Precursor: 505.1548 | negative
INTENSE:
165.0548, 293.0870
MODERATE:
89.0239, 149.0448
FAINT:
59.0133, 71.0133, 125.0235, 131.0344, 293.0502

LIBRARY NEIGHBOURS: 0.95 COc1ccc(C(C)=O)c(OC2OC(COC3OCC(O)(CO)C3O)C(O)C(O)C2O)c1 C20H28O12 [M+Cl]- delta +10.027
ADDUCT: [M+HCOO]-
CANDIDATE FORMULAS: C12H29ClN10O3S2 (+2.6 ppm), C20H28O12 (-3.2 ppm), C16H30ClF5N2O3S (-4.3 ppm); 143 CHNOPSFCl formulas within 5 ppm
FORMULA: C20H28O12
FRAGMENTS: 293.0870 C11H17O9-; 165.0548 C9H9O3-; 149.0448 C5H9O5-
CLASS: Organooxygen compounds
SMILES: COc1ccc(C(C)=O)c(OC2OC(COC3OCC(O)C(O)C3O)C(O)C(O)C2O)c1
NAME: Paeonolide
INSTRUMENT: Orbitrap ID-X
COLLISION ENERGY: NCE 20%
